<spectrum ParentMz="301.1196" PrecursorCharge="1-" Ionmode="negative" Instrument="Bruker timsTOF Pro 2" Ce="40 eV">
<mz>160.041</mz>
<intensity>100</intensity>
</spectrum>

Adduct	[M-H]-
Formula	C16H18N2O4
Groups	amide, imide, benzene ring
Smiles	CN1C(=O)c2ccc(C(=O)NCCC3CCCO3)cc2C1=O
